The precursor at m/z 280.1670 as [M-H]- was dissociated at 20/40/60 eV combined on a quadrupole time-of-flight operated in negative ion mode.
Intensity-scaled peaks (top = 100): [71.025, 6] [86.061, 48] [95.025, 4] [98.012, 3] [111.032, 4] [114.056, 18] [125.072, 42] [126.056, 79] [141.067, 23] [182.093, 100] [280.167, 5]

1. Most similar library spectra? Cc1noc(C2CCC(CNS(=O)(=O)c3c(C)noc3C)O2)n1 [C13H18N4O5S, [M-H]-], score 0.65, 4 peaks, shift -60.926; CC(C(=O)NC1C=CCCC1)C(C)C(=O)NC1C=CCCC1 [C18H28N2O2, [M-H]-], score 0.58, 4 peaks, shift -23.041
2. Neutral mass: 281.1739
3. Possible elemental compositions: C14H23N3O3 (+1.2 ppm), C8H24N7O2P (+4.9 ppm), C14H26ClF2N (+7.4 ppm), C12H22F3N3O (+9.9 ppm); 11 CHNOPSFCl formulas within 10 ppm
4. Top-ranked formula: C14H23N3O3
5. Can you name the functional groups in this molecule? amide; alcohol
6. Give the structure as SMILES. CCC(C(=O)NCc1nc(C)no1)C1(O)CCCCC1
7. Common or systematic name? 2-(1-hydroxycyclohexyl)-N-[(3-methyl-1,2,4-oxadiazol-5-yl)methyl]butanamide
